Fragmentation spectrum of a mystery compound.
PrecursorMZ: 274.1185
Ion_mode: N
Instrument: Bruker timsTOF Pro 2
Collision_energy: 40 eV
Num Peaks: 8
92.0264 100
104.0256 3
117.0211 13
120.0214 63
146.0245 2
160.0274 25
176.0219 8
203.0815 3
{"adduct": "[M-H]-", "formula": "C14H17N3O3", "smiles": "c1cc(OC(C)C)ccc1C(=O)Nc1nonc1CC"}
